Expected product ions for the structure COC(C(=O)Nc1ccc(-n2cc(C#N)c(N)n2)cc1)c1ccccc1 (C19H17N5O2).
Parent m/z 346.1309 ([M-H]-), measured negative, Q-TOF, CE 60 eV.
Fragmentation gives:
[65.015,3]
[77.041,5]
[90.010,24]
[107.036,5]
[115.032,7]
[144.058,3]
[158.038,9]
[182.036,100]
[182.061,17]
[196.064,3]
[209.047,36]
[316.084,3]
